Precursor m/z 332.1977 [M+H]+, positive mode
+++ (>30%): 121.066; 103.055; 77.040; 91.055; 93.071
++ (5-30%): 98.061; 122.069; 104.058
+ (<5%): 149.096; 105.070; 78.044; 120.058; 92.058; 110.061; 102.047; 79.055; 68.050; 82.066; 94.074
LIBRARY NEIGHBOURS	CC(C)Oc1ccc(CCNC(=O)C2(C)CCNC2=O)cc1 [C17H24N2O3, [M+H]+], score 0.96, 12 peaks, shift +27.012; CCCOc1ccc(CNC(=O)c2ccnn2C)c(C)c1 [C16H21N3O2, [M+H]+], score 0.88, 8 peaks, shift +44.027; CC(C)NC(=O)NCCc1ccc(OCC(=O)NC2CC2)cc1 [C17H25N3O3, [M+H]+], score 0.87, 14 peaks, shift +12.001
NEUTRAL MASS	331.1896
CANDIDATE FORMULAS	C11H25N9OS (+0.4 ppm), C9H27FN7O3P (+2.2 ppm), C18H25N3O3 (+2.5 ppm), C12H27F2N3O5 (-4.4 ppm), C15H29N3O3S (-7.7 ppm); 24 CHNOPSFCl formulas within 10 ppm
FORMULA	C18H25N3O3
SMILES	CCOc1cccc(C(C)NC(=O)N(C)Cc2c(C)noc2C)c1
INSTRUMENT	Bruker timsTOF Pro 2
COLLISION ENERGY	60 eV
CCS	180.8
